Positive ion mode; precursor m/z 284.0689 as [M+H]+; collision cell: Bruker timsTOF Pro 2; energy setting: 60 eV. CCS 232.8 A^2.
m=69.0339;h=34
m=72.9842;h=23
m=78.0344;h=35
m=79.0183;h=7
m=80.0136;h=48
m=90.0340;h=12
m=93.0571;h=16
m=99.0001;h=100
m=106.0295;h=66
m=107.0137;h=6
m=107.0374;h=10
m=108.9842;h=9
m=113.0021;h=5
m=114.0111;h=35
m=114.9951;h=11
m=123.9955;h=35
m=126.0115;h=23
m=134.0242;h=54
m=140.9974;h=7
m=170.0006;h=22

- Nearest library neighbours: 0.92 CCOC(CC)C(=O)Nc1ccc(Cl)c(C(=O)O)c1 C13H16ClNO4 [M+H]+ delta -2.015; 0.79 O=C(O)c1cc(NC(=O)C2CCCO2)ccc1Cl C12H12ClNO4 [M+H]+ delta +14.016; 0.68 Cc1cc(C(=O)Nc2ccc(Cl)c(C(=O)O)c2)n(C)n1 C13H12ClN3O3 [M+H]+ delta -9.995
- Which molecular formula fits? C13H14ClNO4
- Proposed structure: O=C(CC1CCOC1)Nc1ccc(Cl)c(C(=O)O)c1
